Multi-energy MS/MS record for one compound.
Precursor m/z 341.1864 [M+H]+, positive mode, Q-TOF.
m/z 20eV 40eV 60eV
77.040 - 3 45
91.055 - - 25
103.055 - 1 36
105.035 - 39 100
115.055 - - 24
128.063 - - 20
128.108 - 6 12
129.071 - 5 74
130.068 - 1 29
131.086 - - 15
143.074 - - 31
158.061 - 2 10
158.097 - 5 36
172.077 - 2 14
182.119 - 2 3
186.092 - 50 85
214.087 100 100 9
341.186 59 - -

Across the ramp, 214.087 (C13H12NO2+) is the base peak at the low end and 105.035 (C7H5O+) at the high end.
Q: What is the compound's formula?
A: C20H24N2O3
Q: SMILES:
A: C1CN(C(=O)CCCc2ncc(-c3ccccc3)o2)CC12CCOC2
